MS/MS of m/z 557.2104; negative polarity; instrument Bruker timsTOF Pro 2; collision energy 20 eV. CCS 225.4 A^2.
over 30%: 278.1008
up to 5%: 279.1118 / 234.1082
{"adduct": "[2M-H]-", "neutral_mass": "279.1082", "formula": "C12H16F3NO3", "precursor_ion": "C24H31F6N2O6-", "fragments": "278.1008 C12H15F3NO3-"}
